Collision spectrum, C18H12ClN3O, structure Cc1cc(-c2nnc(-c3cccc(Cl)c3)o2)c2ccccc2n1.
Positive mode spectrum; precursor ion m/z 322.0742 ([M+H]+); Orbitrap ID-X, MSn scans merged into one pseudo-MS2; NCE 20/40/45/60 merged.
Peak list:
s [over 30%]: 185.071	322.074 [C18H13ClN3O+]. m [5 to 30%]: 116.049	115.054	141.045	157.076	130.065 [C9H8N+]	89.038. w [up to 5%]: 156.068	142.065 [C10H8N+]	184.063	75.023 [C6H3+]	142.053	143.073 [C10H9N+]	129.045 [C8H5N2+]	140.049 [C10H6N+].
